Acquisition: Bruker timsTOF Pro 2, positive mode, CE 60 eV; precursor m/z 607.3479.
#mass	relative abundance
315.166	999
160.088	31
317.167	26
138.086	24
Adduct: [2M+Na]+
Neutral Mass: 292.1787
Formula: C16H24N2O3
Groups: urea; benzene ring
Smiles: CCOc1ccccc1CNC(=O)N1CCCOC(C)C1
